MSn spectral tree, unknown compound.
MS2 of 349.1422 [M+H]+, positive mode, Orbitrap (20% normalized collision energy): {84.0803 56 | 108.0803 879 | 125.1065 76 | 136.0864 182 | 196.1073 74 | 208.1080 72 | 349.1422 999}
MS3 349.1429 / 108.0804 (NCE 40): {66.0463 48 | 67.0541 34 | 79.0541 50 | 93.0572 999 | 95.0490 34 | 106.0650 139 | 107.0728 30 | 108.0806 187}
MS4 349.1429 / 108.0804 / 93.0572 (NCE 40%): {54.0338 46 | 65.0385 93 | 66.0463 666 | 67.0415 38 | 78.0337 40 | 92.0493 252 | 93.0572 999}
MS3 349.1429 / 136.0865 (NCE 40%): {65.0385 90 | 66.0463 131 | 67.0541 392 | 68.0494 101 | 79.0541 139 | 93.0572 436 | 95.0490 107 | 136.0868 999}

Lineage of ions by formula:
C17H22ClN4O2+, minus C10H12ClNO2 gives C7H10N3+
1. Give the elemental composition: C17H21ClN4O2
2. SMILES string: c12c(nnn1C)CCC(NC(=O)Cc1cccc(Cl)c1OCC)C2
